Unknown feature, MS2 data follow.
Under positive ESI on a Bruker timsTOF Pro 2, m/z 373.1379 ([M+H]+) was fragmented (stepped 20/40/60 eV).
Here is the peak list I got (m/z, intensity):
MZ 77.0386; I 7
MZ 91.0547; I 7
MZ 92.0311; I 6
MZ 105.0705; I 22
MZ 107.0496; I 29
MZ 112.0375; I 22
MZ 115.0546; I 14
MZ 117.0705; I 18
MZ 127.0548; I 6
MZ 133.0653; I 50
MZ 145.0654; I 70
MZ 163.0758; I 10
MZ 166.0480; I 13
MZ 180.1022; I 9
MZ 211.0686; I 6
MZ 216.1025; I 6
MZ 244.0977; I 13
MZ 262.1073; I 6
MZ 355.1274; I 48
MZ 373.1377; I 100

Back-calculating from [M+H]+, 373.1379 - 1.0073 yields a neutral mass of 372.1306 Da.
105 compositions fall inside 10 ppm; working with C17H19F3N2O4 (+2.5 ppm; RDBE 8).
Taking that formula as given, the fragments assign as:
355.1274 C17H18F3N2O3+, loss of water (H2O)
166.0480 C6H7F3NO+, loss of C11H13NO3
163.0758 C10H11O2+, loss of C7H9F3N2O2
133.0653 C9H9O+, loss of C8H11F3N2O3
115.0546 C9H7+, loss of C8H13F3N2O4
112.0375 C3H5F3N+, loss of C14H15NO4
107.0496 C7H7O+, loss of C10H13F3N2O3
These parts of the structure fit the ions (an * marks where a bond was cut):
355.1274 *CC1(NC(=O)C2CC(=O)N(CC(F)(F)F)C2)COc2ccccc2C1
166.0480 *C1CC(=O)N(CC(F)(F)F)C1
163.0758 *C1(CO)COc2ccccc2C1
133.0653 *C1(*)COc2ccccc2C1
The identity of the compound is O=C(NC1(CO)COc2ccccc2C1)C1CC(=O)N(CC(F)(F)F)C1, formula C17H19F3N2O4.
